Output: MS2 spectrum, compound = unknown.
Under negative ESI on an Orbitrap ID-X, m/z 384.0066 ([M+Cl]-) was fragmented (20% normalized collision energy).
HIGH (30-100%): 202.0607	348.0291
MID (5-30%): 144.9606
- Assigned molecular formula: C16H13Cl2N3O2
- Elucidated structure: O=C(Nc1ccnc(NC(=O)C2CC2)c1)c1c(Cl)cccc1Cl
